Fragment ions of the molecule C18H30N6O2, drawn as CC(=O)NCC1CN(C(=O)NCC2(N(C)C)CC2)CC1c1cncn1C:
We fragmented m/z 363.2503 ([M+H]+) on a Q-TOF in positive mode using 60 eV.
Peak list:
strong (30-100%) | 98.097	111.056	121.076	126.079	133.077	135.092	141.103	147.092
